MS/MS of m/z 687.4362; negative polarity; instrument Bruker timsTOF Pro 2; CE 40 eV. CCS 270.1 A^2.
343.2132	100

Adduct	[2M-H]-
Formula	C19H28N4O2
